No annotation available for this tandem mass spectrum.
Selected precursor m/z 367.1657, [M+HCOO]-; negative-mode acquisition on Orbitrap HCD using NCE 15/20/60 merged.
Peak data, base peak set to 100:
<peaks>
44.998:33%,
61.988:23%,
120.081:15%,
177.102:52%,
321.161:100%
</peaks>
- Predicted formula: C20H22N2O2
- Translate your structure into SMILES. c1ccc(C2CC(=O)N(CC(=O)Nc3ccc(C)c(C)c3)C2)cc1
